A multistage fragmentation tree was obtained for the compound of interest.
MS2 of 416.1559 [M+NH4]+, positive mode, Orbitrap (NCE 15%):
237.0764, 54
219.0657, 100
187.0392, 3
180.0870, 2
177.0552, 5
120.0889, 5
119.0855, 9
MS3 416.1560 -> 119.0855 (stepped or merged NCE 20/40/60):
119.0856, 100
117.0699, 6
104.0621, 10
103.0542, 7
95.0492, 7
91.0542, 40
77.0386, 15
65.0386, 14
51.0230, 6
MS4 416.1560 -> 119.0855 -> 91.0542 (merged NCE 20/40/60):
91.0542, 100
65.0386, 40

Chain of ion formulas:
C18H26NO10+ -(C9H15NO10)-> C9H11+ -(C2H4)-> C7H7+
1. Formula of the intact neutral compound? C18H22O10
2. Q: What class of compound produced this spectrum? Carbohydrates and carbohydrate conjugates
3. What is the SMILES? COc1c(OC2OC(CO)C(O)C(O)C2O)c(CCC(=O)O)cc2ccoc12
4. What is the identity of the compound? Cnidioside B
